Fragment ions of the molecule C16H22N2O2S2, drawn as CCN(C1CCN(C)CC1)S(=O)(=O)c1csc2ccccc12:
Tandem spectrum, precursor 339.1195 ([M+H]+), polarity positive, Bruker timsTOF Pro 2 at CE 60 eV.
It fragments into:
**abundant (above 30% of base peak)** 70.0653 [C4H8N+] 98.0970 [C6H12N+]
**less abundant (5-30%)** 82.0650 [C5H8N+] 83.0734 [C5H9N+] 96.0814 [C6H10N+]
**low abundance (below 5%)** 68.0497 [C4H6N+] 89.0384 140.0277
CCS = 173.2
